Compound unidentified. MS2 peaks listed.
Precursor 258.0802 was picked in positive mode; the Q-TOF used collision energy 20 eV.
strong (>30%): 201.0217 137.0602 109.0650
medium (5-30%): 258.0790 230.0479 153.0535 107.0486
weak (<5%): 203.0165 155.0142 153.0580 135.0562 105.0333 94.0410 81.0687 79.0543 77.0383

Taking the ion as [M+H-H2O]+, the neutral mass is 258.0802 + 17.0033 = 275.0835 Da.
30 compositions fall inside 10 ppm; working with C11H17NO5S (+2.7 ppm; RDBE 4).
Product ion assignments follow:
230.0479 C9H12NO4S+, loss of ethylene (C2H4)
201.0217 C8H9O4S+, loss of C3H7N
137.0602 C8H9O2+, loss of C3H7NO2S
109.0650 C7H9O+, loss of C4H7NO3S
107.0486 C7H7O+, loss of C4H9NO3S
105.0333 C7H5O+, loss of C4H11NO3S
94.0410 C6H6O+, loss of C5H10NO3S
Substructure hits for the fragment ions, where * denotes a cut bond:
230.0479 *CNS(=O)(=O)c1cc(OC)ccc1OC
201.0217 *S(=O)(=O)c1cc(OC)ccc1OC
137.0602 *c1cc(OC)ccc1OC
Compound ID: N-(3-hydroxypropyl)-2,5-dimethoxybenzene-1-sulfonamide; molecular formula C11H17NO5S; SMILES COc1ccc(OC)c(S(=O)(=O)NCCCO)c1
